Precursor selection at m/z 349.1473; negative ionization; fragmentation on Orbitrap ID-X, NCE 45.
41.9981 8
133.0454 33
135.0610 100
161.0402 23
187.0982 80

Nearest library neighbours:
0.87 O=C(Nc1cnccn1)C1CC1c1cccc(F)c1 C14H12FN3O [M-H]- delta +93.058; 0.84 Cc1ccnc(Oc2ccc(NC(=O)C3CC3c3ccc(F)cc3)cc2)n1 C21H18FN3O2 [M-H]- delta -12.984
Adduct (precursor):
[M-H]-
exact_mass_neutral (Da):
350.1543
Candidate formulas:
C20H19FN4O (+0.8 ppm), C10H17F3N10O (+2.0 ppm), C20H27FS2 (+2.2 ppm); 31 CHNOPSFCl formulas within 5 ppm
Deduce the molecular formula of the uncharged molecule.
C20H19FN4O
Substructures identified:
amide; benzene ring; pyridine; pyrazole; aryl fluoride
Identify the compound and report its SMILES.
Cc1cc(C)n(-c2ccc(NC(=O)C3CC3c3ccc(F)cc3)cn2)n1
